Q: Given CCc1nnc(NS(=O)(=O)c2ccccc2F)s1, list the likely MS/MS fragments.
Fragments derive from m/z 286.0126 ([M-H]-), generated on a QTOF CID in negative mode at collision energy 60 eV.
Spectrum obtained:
strong (>30%): 95.030 [C6H4F-] 103.968 111.025 115.030 135.037 198.998
medium (5-30%): 75.024 [C6H3-] 148.011
Ion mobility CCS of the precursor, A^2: 158.9
